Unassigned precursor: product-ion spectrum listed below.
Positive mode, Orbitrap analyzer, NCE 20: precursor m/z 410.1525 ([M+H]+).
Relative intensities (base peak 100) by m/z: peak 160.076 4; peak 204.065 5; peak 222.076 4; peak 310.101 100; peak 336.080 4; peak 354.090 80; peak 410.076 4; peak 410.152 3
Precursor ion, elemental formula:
C22H24N3O3S+
Give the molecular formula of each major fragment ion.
354.090 C18H16N3O3S+, 310.101 C17H16N3OS+, 204.065 C11H10NO3+
Formula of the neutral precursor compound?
C22H23N3O3S
Anyone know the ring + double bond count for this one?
13
Does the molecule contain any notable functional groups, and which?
amide, carbamate, benzene ring, thiazole
Proposed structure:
CC(C)(C)OC(=O)N1CCc2cccc(C(=O)Nc3nc4ccccc4s3)c2C1
